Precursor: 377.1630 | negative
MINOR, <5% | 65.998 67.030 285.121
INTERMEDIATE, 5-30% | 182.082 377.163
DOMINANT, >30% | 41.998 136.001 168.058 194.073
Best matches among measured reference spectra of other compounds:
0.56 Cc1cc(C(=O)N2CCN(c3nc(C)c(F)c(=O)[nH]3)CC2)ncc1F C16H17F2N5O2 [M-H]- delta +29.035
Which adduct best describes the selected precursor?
[M-H]-
Which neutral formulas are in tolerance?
C18H23FN4O4 (-0.2 ppm), C14H28F2O9 (+0.4 ppm), C14H22N10OS (+1.1 ppm), C17H27FO8 (+3.4 ppm); 45 CHNOPSFCl formulas within 5 ppm
Which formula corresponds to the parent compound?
C18H23FN4O4
Best-matching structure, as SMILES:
Cc1nc(N2CCN(C(=O)c3ccc(COC(C)C)o3)CC2)[nH]c(=O)c1F
Which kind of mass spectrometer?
Orbitrap ID-X
Energy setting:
NCE 45
